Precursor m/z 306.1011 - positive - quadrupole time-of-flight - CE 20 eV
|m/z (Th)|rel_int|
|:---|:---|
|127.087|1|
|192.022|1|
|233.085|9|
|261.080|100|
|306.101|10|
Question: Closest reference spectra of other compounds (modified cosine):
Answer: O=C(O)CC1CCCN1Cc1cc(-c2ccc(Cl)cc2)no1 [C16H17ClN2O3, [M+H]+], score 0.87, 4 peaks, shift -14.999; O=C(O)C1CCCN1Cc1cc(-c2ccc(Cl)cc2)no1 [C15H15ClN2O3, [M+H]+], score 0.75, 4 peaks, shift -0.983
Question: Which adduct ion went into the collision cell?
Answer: [M+H]+
Question: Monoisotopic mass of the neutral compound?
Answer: 305.0931
Question: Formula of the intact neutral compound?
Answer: C15H16ClN3O2
Question: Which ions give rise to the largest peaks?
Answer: 261.080 C14H14ClN2O+; 233.085 C13H14ClN2+
Question: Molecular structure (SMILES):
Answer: NC(=O)C1CCCN1Cc1cc(-c2ccc(Cl)cc2)no1
